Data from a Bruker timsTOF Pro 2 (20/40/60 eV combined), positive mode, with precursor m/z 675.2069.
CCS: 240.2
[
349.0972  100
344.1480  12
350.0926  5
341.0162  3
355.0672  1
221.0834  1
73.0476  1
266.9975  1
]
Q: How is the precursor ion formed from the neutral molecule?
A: [2M+Na]+
Q: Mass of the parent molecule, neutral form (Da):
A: 326.1078
Q: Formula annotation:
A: C15H16F2N2O4
Q: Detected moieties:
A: amide, alcohol, benzene ring, aryl fluoride
Q: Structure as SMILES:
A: Cc1cc(CC(=O)NCC(O)COc2ccc(F)c(F)c2)no1
